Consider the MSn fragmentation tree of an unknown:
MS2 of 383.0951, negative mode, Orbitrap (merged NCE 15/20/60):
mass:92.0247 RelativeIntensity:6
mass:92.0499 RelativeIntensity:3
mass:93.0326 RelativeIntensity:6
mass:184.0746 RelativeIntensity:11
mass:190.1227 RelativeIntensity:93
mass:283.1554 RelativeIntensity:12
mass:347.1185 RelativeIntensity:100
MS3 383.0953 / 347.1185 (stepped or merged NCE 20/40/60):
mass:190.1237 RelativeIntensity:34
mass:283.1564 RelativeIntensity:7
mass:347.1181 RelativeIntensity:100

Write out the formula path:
C16H20ClN4O3S-, minus ClH gives C16H19N4O3S-
Question: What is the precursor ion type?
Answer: [M+Cl]-
Question: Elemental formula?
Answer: C16H20N4O3S
Question: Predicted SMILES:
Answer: CCC(C)(C)C(=O)Nc1ccc(S(=O)(=O)Nc2ncccn2)cc1
